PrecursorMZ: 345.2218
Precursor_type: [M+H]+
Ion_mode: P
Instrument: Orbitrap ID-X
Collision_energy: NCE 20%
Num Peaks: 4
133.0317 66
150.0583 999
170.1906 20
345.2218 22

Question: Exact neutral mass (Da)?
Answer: 344.2134
Question: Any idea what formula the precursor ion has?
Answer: C17H33N2O3S+
Question: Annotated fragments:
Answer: 150.0583 C5H12NO2S+, 133.0317 C5H9O2S+
Question: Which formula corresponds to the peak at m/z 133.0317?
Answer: C5H9O2S+
Question: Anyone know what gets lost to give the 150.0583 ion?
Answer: C12H21NO
Question: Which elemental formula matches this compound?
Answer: C17H32N2O3S
Question: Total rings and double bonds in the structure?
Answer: 3
Question: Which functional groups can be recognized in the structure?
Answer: sulfone, urea
Question: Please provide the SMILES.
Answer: CCCCC1CCC(CNC(=O)NCC2CCS(=O)(=O)C2)CC1
